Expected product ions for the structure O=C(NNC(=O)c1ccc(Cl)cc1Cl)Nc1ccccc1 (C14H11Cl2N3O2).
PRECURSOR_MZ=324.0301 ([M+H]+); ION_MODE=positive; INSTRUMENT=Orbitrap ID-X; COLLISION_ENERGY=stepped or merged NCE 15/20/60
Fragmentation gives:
**tall [>30%]** 204.9928 [C7H7Cl2N2O+]
**medium [5-30%]** 59.0235 [CH3N2O+] / 159.9707 / 172.9549 [C7H3Cl2O+]
**short [<5%]** 94.0646 [C6H8N+] / 132.9599 / 230.9724 [C8H5Cl2N2O2+]
